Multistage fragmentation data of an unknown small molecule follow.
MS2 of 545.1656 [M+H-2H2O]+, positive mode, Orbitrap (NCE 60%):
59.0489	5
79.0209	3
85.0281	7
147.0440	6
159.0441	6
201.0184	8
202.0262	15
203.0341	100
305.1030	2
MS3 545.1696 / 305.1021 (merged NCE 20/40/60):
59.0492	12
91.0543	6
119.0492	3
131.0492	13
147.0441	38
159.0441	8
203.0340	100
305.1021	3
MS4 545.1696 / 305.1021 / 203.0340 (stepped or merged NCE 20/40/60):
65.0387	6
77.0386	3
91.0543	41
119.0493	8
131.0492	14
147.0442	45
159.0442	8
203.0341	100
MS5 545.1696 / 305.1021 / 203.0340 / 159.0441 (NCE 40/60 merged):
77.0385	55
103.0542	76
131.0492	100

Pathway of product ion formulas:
C27H29O12+, minus C11H12O6 gives C16H17O6+, minus C5H10O2 gives C11H7O4+, minus CO2 gives C10H7O2+
FORMULA: C27H32O14
NP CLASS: Shikimates and Phenylpropanoids > Flavonoids > Flavanones
SMILES: CC1OC(OCC2OC(Oc3cc(O)c4c(c3)OC(c3ccc(O)cc3)CC4=O)C(O)C(O)C2O)C(O)C(O)C1O
NAME: Naringenin-7-O-rutinoside
